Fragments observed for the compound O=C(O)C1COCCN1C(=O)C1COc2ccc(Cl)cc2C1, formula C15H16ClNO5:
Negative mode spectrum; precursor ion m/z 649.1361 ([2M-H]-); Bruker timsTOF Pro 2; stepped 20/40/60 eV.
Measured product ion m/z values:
S, over 30% at m/z 324.0640 [C15H15ClNO5-].
M, 5 to 30% at m/z 130.0512 [C5H8NO3-], 167.0274 [C9H8ClO-], 193.0057 [C10H6ClO2-], 211.0161, 280.0751 [C14H15ClNO3-].
Ion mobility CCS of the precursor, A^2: 234.7
